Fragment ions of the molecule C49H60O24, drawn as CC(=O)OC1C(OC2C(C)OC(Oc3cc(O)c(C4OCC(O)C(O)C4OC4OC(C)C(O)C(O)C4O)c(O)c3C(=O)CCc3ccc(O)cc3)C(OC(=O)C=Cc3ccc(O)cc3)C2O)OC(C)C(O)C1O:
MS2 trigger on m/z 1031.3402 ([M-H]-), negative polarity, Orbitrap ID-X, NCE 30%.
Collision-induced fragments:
617.1852 ... 0.03, 383.1115 ... 0.05, 339.0852 ... 1.00, 233.0442 ... 0.09, 163.0397 ... 0.06 C9H7O3-
